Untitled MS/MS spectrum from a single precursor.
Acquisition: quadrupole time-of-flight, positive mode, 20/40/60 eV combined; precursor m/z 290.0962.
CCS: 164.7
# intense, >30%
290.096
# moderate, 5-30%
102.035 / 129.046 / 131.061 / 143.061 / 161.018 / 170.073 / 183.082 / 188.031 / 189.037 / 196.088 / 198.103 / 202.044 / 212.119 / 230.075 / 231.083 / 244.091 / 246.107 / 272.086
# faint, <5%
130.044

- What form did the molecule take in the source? [M+H]+
- Determine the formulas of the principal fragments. 272.086 C14H14N3OS+, 246.107 C13H16N3S+, 244.091 C13H14N3S+, 230.075 C12H12N3S+, 202.044 C10H8N3S+, 198.103 C12H12N3+, 196.088 C12H10N3+, 129.046 C8H5N2+
- Annotate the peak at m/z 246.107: C13H16N3S+
- What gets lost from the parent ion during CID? H2O (water) to 272.086; CO2 (carbon dioxide) to 246.107; CH2O2 (formic acid (or H2O + CO)) to 244.091; C2H4O2 (acetic acid) to 230.075
- Top-ranked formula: C14H15N3O2S
- Annotation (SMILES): c1cccc2nc(SCC(=O)O)c(N3CCCC3)nc12
